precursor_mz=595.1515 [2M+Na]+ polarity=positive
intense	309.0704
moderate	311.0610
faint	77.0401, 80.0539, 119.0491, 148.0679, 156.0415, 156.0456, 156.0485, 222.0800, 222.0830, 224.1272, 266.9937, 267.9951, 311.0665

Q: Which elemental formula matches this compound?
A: C12H18N2O2S2
Q: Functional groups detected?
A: alcohol, urea, thioether, thiophene
Q: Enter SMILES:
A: Cc1ccsc1CNC(=O)NCC1(O)CCSC1
Q: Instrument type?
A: Bruker timsTOF Pro 2
Q: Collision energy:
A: 60 eV
Q: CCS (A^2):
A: 231.5
